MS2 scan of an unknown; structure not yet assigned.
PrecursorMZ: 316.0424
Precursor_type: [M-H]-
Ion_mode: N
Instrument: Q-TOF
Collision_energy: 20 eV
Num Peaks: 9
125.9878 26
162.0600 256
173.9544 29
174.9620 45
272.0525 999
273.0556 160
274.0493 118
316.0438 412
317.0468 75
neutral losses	CO2 (carbon dioxide) to 272.0525
formula	C13H16ClNO4S
smiles	O=C(O)c1ccc(Cl)c(S(=O)(=O)N2CCCCCC2)c1
